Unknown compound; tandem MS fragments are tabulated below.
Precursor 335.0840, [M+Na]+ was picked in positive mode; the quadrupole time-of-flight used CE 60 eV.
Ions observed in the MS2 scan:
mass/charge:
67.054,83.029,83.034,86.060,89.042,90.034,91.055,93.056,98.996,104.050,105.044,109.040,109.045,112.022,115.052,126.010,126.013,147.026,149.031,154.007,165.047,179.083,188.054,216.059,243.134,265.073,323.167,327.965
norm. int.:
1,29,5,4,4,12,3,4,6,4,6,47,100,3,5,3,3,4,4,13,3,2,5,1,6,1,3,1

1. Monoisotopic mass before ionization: 312.0944
2. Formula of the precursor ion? C14H17FN2NaO3S+
3. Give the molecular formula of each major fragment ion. 126.013 C6H6OS+; 109.045 C7H6F+; 105.044 C6H5N2+
4. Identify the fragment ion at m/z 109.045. C7H6F+
5. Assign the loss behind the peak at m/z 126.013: C8H11FN2NaO2
6. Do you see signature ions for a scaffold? 109.045 = fluorobenzyl
7. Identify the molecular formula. C14H17FN2O3S
8. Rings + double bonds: 7
9. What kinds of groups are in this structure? benzene ring; aryl fluoride
10. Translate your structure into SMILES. CC(C)(C)c1nc(CS(=O)(=O)Cc2ccc(F)cc2)no1
